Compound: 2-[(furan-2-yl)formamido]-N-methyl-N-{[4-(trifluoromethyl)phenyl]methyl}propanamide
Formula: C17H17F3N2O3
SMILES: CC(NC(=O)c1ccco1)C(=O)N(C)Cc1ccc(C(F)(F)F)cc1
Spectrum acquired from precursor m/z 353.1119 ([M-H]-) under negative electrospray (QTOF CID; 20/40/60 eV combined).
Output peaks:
```
353.1101 100.0%;
285.0843 71.7%;
145.0257 65.0%;
159.0411 24.4%;
164.0358 17.2%;
164.0333 15.8%;
145.0345 10.7%;
214.0468 7.3%;
111.0228 4.6%;
242.0777 4.4%
```
